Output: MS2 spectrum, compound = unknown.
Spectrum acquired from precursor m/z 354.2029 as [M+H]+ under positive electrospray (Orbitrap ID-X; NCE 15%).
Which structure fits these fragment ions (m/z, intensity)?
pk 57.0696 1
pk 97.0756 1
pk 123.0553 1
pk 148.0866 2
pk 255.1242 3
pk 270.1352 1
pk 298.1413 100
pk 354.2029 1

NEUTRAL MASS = 353.1964
NEUTRAL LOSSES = C4H8 (butene) to 298.1413
FORMULA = C18H23N7O
RDBE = 11
SMILES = CCc1c(C(=O)Nc2cccc(-c3nnnn3C)c2)cnn1C(C)(C)C
NAME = 1-tert-butyl-5-ethyl-N-[3-(1-methyl-1H-1,2,3,4-tetrazol-5-yl)phenyl]-1H-pyrazole-4-carboxamide
